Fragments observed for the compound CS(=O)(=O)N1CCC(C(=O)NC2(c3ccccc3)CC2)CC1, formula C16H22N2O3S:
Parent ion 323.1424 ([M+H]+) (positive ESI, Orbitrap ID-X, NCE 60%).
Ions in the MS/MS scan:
x=162.058 y=7 = C6H12NO2S+ | x=134.096 y=100 = C9H12N+ | x=119.073 y=2 = C8H9N+ | x=117.070 y=33 = C9H9+ | x=115.054 y=14 = C9H7+ | x=108.011 y=14 = C2H6NO2S+ | x=91.054 y=5 = C7H7+ | x=84.081 y=100 = C5H10N+ | x=83.073 y=8 = C5H9N+ | x=82.065 y=11 = C5H8N+ | x=68.049 y=3 = C4H6N+ | x=56.049 y=33 = C3H6N+ | x=55.054 y=8 = C4H7+
